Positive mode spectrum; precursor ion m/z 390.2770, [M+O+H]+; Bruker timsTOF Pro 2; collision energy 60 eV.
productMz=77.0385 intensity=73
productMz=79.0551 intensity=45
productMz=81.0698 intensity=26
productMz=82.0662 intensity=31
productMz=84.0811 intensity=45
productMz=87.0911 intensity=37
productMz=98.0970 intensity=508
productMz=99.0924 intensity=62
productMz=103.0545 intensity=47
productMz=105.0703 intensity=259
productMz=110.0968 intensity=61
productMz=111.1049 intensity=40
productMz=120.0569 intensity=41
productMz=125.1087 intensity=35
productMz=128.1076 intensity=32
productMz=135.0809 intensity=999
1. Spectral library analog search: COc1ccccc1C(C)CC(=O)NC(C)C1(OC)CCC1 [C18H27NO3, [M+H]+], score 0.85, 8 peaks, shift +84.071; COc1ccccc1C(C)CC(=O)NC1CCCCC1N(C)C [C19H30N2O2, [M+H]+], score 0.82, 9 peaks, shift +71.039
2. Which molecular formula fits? C22H35N3O2
3. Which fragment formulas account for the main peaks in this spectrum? 135.0809 C9H11O+, 105.0703 C8H9+, 99.0924 C5H11N2+, 98.0970 C6H12N+, 77.0385 C6H5+
4. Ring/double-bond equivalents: 7
5. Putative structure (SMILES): c1(C(C)CC(=O)N2CCN(CC3CCCCN3C)CC2)ccccc1OC
